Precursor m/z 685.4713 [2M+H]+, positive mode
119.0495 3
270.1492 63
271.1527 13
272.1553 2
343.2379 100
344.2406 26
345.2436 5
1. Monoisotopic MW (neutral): 342.2307
2. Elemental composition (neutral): C21H30N2O2
3. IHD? 8
4. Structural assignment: CCC(C)NC(=O)c1cccc(CNC(=O)CC2CC3CCC2C3)c1
5. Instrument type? Bruker timsTOF Pro 2
6. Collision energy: 20/40/60 eV combined
7. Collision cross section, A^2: 272.6
